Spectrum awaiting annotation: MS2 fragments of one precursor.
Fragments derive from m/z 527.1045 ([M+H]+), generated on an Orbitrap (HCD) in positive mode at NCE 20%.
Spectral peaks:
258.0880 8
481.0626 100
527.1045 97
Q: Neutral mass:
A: 526.0968
Q: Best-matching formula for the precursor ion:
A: C24H18ClF2N6O4+
Q: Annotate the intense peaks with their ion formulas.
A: 481.0626 C22H12ClF2N6O3+
Q: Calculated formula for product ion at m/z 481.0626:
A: C22H12ClF2N6O3+
Q: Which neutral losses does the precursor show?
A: C2H6O (ethanol) to 481.0626
Q: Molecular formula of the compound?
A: C24H17ClF2N6O4
Q: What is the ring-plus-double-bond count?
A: 18
Q: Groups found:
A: ester; amide; benzene ring; furan; pyrazole; pyrimidine
Q: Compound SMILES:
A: CCOC(=O)c1cnn(-c2ccccc2)c1NC(=O)c1cc2nc(-c3ccco3)cc(C(F)(F)Cl)n2n1
Q: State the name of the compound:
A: Mycro3
